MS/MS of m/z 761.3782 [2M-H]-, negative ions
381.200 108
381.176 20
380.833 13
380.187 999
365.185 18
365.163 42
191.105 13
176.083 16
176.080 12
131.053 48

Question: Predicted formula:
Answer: C23H27NO4
Question: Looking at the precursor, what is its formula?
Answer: C46H53N2O8-
Question: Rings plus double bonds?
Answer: 11
Question: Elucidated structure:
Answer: COc1ccc(C2(C(=O)NC3CCc4c(O)cccc43)CCCC2)cc1OC
Question: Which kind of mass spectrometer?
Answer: Bruker timsTOF Pro 2
Question: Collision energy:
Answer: 20/40/60 eV combined
Question: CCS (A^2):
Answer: 273.4
